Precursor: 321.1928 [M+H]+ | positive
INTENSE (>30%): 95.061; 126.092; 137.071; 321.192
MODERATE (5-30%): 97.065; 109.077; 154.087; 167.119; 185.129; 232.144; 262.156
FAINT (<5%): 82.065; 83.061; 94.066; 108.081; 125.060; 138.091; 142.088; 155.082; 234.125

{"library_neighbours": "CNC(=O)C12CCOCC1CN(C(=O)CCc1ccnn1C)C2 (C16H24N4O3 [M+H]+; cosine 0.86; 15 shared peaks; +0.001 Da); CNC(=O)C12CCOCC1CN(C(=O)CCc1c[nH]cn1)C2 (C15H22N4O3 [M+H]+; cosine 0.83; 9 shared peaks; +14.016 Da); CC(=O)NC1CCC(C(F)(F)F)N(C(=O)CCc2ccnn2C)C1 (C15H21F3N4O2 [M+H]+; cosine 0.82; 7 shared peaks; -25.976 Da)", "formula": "C16H24N4O3", "fragments": "262.156 C14H20N3O2+; 185.129 C9H17N2O2+; 167.119 C9H15N2O+; 154.087 C8H12NO2+; 137.071 C7H9N2O+; 126.092 C7H12NO+; 109.077 C6H9N2+; 95.061 C5H7N2+", "smiles": "CNC(=O)C12CCOCC1CN(C(=O)CCc1cncn1C)C2", "instrument": "Bruker timsTOF Pro 2", "collision_energy": "40 eV", "ccs": "174.8"}
